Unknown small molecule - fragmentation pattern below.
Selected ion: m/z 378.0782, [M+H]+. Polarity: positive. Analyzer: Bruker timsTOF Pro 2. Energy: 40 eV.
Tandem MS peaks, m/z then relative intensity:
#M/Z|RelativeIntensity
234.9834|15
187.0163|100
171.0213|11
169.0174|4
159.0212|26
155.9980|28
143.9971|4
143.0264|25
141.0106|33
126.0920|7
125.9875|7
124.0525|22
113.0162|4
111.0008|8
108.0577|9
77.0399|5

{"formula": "C15H20ClNO6S", "smiles": "COc1cc(OC)c(S(=O)(=O)N2CCCC(CC(=O)O)C2)cc1Cl"}
